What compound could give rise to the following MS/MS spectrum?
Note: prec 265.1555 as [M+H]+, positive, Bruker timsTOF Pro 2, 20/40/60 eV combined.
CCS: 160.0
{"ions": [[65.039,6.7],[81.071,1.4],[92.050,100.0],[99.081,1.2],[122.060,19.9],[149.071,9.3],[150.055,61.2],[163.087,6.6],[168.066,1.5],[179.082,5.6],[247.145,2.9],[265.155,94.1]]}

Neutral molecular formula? C14H20N2O3. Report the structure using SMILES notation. COc1cc(C)cnc1C(=O)NCC1CCCOC1.
